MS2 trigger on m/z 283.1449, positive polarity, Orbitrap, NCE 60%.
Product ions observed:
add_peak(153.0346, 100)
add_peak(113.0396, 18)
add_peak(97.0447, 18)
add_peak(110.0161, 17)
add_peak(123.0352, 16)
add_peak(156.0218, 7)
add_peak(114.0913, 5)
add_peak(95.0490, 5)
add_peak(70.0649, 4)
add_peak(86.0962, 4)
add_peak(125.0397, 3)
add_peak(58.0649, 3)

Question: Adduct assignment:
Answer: [M+H]+
Question: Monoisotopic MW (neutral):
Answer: 282.1380
Question: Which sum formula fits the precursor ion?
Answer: C14H20FN2O3+
Question: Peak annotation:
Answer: 153.0346 C8H6FO2+, 114.0913 C6H12NO+, 113.0396 C6H6FO+, 110.0161 C6H3FO+, 97.0447 C6H6F+
Question: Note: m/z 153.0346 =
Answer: C8H6FO2+
Question: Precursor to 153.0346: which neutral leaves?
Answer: C6H14N2O
Question: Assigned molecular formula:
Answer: C14H19FN2O3
Question: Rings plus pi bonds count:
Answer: 6
Question: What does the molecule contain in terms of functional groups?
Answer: amide; methoxy; tertiary amine; benzene ring; morpholine; aryl fluoride
Question: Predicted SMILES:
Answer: COc1ccc(F)cc1C(=O)NCC1CN(C)CCO1
Question: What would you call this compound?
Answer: 5-fluoro-2-methoxy-N-[(4-methylmorpholin-2-yl)methyl]benzamide
